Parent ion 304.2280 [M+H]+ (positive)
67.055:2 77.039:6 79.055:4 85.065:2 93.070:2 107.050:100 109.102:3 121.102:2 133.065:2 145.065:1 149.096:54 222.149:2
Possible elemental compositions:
C12H29N7S (+0.7 ppm), C19H29NO2 (+2.9 ppm), C16H33NO2S (-8.2 ppm); 7 CHNOPSFCl formulas within 10 ppm
Which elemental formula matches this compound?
C19H29NO2
Elemental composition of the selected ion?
C19H30NO2+
Compute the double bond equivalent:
6
Structure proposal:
CC(C)Oc1cccc(CNC2CCOC3(CCCC3)C2)c1
Which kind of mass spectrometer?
Bruker timsTOF Pro 2
Collision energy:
40 eV
Collision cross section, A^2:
183.9
